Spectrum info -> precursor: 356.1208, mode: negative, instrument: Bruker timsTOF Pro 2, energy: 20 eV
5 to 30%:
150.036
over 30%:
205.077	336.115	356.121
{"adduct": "[M-H]-", "neutral_mass": "357.1277", "precursor_ion": "C22H15FN3O-", "fragments": "336.115 C22H14N3O-; 205.077 C14H9N2-; 150.036 C8H5FNO-", "neutral_losses": "FH (hydrogen fluoride) to 336.115", "formula": "C22H16FN3O", "rdbe": "16", "groups": "amide; benzene ring; pyridine; aryl fluoride", "smiles": "c1cccc(F)c1CNC(=O)c1cc(-c2ccncc2)nc2ccccc12"}
